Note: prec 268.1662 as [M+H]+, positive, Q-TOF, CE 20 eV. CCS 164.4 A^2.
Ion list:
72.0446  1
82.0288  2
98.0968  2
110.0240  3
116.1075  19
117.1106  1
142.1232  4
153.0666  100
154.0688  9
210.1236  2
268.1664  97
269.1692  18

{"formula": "C13H21N3O3", "smiles": "Cc1cc(C(=O)NCCN2CC(C)OC(C)C2)on1", "name": "N-[2-(2,6-dimethylmorpholin-4-yl)ethyl]-3-methyl-1,2-oxazole-5-carboxamide"}
